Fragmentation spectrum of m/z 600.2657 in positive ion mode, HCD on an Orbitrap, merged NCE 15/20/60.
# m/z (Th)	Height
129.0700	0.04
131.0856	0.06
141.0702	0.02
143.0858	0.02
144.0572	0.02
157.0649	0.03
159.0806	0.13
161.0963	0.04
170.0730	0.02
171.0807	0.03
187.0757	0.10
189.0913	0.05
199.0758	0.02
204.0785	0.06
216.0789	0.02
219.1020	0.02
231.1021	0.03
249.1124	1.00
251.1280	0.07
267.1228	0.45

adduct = [M+NH4]+
neutral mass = 582.2312
candidate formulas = C24H39N8O3PS2 (-0.9 ppm), C28H38O13 (+1.1 ppm), C31H28F2N8O2 (+2.7 ppm), C22H31F5N8O5 (-3.2 ppm); 294 CHNOPSFCl formulas within 5 ppm
formula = C28H38O13
fragments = 267.1228 C14H19O5+, 251.1280 C14H19O4+, 249.1124 C14H17O4+, 187.0757 C12H11O2+, 159.0806 C11H11O+
class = Lignans, neolignans and related compounds > Lignan glycosides
smiles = COc1cc(C2c3c(cc(OC)c(O)c3OC)CC(COC3OC(CO)C(O)C(O)C3O)C2CO)cc(OC)c1O
